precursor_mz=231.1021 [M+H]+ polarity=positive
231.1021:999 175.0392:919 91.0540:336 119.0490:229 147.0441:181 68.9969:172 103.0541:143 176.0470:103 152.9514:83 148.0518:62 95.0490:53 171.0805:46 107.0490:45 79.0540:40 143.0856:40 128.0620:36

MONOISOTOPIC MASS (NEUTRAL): 230.0943. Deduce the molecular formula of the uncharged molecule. C14H14O3. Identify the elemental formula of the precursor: C14H15O3+. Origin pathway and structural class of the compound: Shikimates and Phenylpropanoids; Coumarins. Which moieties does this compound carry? phenol; benzene ring; prenyl. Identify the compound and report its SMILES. CC(C)=CCc1cc2ccc(=O)oc2cc1O. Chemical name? Demethylsuberosin. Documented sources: Angelica gigas, Brosimum rubescens, Citrus sulcata and 6 more. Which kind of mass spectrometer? Orbitrap ID-X. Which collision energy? NCE 20/45/60 merged.
